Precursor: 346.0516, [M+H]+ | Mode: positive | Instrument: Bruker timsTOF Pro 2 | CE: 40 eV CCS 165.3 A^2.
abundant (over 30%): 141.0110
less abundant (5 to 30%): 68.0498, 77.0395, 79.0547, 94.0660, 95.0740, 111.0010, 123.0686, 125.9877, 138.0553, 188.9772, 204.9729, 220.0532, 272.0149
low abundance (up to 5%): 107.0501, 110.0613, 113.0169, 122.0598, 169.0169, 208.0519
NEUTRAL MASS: 345.0438
PRECURSOR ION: C14H17ClNO5S+
FRAGMENTS: 141.0110 C7H6ClO+, 123.0686 C7H9NO+, 111.0010 C6H4Cl+
DIAGNOSTIC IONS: 77.0395 = phenyl
FORMULA: C14H16ClNO5S
RDBE: 7
GROUPS: carboxylic acid; methoxy; sulfonamide; benzene ring; pyrrolidine; aryl chloride
SMILES: COc1ccc(Cl)c(S(=O)(=O)N2C3CCC2C(C(=O)O)C3)c1
